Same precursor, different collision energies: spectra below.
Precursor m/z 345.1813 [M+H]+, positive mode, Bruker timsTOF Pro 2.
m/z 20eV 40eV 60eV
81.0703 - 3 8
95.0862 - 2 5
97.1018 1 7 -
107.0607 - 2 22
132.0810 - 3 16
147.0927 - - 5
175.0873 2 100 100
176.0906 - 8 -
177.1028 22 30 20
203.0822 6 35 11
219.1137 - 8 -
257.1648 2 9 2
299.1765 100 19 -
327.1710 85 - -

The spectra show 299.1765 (C18H23N2O2+) as the strongest signal at low energy, with 175.0873 (C10H11N2O+) taking its place at high energy.
1. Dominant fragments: 327.1710 C19H23N2O3+; 299.1765 C18H23N2O2+; 203.0822 C11H11N2O2+; 177.1028 C10H13N2O+; 175.0873 C10H11N2O+; 132.0810 C9H10N+; 107.0607 C6H7N2+
2. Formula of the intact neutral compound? C19H24N2O4
3. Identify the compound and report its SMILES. O=C(CC1(C(=O)O)CCCCC1)Nc1ccc(N2CCCC2=O)cc1
